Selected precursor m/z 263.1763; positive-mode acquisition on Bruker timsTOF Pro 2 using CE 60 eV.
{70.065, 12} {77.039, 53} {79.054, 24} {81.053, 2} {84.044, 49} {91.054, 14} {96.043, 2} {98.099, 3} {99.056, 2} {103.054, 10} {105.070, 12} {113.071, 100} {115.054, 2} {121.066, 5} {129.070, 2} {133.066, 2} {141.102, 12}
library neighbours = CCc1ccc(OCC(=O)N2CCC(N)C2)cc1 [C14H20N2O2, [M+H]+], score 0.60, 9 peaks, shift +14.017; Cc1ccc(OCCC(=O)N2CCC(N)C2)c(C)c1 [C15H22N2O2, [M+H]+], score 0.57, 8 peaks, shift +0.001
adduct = [M+H]+
formula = C15H22N2O2
fragments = 113.071 C5H9N2O+; 84.044 C4H6NO+; 77.039 C6H5+
smiles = C(=O)(NC(C)COc1c(C)cccc1C)N1CCC1
name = N-[1-(2,6-dimethylphenoxy)propan-2-yl]azetidine-1-carboxamide
